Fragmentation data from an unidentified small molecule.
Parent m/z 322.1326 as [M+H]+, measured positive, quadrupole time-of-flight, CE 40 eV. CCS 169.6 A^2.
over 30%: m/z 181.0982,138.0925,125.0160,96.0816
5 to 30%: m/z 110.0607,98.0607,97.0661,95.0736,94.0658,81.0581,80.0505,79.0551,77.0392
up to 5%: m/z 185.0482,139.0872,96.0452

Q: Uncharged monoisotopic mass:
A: 321.1244
Q: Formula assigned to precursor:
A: C16H21ClN3O2+
Q: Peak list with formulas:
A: 138.0925 C8H12NO+, 125.0160 C7H6Cl+, 96.0816 C6H10N+, 95.0736 C6H9N+, 94.0658 C6H8N+, 81.0581 C5H7N+, 80.0505 C5H6N+, 79.0551 C6H7+
Q: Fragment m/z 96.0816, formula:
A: C6H10N+
Q: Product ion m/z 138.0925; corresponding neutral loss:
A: C8H9ClN2O
Q: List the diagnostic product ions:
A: 125.0160 = chlorobenzyl, 77.0392 = phenyl
Q: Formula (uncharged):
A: C16H20ClN3O2
Q: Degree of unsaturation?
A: 8
Q: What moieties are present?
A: urea, benzene ring, aryl chloride
Q: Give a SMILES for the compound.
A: c1(C)onc(C)c1C(CC)NC(=O)NCc1cccc(Cl)c1
